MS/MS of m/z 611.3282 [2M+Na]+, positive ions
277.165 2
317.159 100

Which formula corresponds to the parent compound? C14H22N4O3
Key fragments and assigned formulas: 317.159 C14H22N4NaO3+
From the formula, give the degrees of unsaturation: 6
Which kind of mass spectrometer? Bruker timsTOF Pro 2
Energy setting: 20/40/60 eV combined
CCS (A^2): 243.0
